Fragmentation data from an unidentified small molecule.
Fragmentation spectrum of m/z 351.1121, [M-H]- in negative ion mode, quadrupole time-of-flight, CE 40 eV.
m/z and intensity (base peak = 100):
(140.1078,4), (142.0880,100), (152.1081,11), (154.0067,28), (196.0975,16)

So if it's [M-H]-, the molecule itself is 351.1121 + 1.0073 = 352.1194 Da.
formula_candidates=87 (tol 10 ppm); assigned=C17H21ClN2O4; error=+1.1 ppm; rdbe=8
Top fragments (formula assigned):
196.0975 C10H14NO3-, loss of C7H6ClNO
154.0067 C7H5ClNO-, loss of C10H15NO3
152.1081 C9H14NO-, loss of C8H6ClNO3
142.0880 C7H12NO2-, loss of C10H8ClNO2
140.1078 C8H14NO-, loss of C9H6ClNO3
Cleaved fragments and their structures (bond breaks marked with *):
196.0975 *CCC(=O)NC1(C(=O)O)CCCCC1
154.0067 *NC(=O)c1ccc(Cl)cc1
152.1081 *CCC(=O)NC1(*)CCCCC1
142.0880 *NC1(C(=O)O)CCCCC1
We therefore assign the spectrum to C1CCC(NC(=O)CCNC(=O)c2ccc(Cl)cc2)(C(=O)O)CC1, a compound of formula C17H21ClN2O4.
